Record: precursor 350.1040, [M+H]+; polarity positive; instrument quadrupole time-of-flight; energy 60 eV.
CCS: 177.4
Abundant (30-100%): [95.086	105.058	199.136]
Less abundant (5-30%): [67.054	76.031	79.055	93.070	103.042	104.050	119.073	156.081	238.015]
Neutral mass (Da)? 349.0959
Possible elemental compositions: C15H18F3NO3S (+2.2 ppm), C21H19NS2 (+2.4 ppm), C12H26Cl2NO4P (-2.7 ppm), C9H20FN3O8S (+3.5 ppm), C14H21Cl2F4N (-5.7 ppm); 91 CHNOPSFCl formulas within 10 ppm
Composition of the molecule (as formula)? C15H18F3NO3S
What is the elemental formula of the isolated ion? C15H19F3NO3S+
Lost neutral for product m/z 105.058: C8H12F3O3S
RDBE: 6
What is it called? rac-(3aR,5R,7aS)-2-(4-trifluoromethanesulfonylphenyl)-octahydro-1H-isoindol-5-ol
Write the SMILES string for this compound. O=S(=O)(c1ccc(N2CC3CCC(O)CC3C2)cc1)C(F)(F)F
